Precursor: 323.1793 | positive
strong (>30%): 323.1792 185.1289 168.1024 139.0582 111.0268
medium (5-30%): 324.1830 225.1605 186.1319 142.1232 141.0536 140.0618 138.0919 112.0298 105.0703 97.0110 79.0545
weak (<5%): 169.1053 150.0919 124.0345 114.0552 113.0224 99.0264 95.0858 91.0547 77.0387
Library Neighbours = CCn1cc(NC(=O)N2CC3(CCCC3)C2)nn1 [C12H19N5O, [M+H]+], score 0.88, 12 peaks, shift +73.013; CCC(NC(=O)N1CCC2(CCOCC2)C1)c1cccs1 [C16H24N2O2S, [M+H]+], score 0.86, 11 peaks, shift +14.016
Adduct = [M+H]+
Neutral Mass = 322.1715
Formula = C17H26N2O2S
Smiles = CCC(NC(=O)N1CCC2(CCCOC2)C1)c1csc(C)c1
Instrument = Bruker timsTOF Pro 2
Collision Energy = stepped 20/40/60 eV
Ccs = 182.1
